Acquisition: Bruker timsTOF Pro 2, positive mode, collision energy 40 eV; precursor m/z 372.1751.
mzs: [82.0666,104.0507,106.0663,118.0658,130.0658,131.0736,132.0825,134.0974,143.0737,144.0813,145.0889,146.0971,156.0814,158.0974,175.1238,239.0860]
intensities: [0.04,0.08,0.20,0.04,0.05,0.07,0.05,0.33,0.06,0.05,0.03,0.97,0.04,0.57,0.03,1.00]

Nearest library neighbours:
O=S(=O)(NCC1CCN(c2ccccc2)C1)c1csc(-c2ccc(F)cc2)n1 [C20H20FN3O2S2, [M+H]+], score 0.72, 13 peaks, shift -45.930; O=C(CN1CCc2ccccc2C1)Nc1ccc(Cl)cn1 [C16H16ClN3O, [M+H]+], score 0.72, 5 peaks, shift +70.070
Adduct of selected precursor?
[M+H]+
Give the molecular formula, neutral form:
C20H25N3O2S
Parent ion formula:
C20H26N3O2S+
SMILES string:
O=S(=O)(NCC1CCN(c2ccccc2)C1)N1CCc2ccccc2C1
